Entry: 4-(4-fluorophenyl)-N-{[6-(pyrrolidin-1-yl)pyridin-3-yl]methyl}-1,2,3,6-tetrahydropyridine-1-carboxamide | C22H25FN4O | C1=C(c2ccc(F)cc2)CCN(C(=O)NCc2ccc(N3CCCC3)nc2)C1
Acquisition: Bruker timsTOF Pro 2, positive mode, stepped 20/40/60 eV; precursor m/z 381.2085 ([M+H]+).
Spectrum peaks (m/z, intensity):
high:
204.114 381.210
mid:
161.108 162.067 202.098
low:
133.040
Collision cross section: 198.7
